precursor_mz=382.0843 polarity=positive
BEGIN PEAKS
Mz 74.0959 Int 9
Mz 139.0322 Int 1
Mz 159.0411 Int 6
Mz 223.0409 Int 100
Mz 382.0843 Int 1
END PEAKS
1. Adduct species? [M+H]+
2. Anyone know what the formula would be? C17H14F3N3O2S
3. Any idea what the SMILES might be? Cn1c(=O)c2c(SCc3cccc(C(F)(F)F)c3)ccnc2n(C)c1=O
4. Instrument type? Orbitrap ID-X
5. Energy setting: NCE 45%
